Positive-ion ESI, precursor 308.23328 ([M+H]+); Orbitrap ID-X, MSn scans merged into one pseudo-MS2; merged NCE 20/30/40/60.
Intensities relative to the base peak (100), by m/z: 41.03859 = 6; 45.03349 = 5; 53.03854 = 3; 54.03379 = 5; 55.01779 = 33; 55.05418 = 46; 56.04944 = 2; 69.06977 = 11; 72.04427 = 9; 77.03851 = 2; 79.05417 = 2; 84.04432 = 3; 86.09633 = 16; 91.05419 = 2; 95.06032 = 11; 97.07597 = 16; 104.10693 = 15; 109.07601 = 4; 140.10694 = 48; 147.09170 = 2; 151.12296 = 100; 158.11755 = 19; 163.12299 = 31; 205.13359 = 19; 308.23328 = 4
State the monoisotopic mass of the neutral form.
307.2260
Annotated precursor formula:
C17H30N3O2+
m/z 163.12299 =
C10H15N2+
m/z 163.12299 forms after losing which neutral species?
C7H15NO2
State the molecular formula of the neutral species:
C17H29N3O2
What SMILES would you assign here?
C=C(C)Cc1c(C)nn(CCC(=O)NC(CO)C(C)C)c1C
